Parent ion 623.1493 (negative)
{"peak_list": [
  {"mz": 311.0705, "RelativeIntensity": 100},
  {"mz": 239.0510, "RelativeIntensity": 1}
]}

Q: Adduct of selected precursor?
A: [2M-H]-
Q: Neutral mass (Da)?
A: 312.0780
Q: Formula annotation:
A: C13H16N2O5S
Q: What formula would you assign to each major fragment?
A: 311.0705 C13H15N2O5S-
Q: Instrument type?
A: Bruker timsTOF Pro 2
Q: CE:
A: 20 eV
Q: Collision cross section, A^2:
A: 227.9
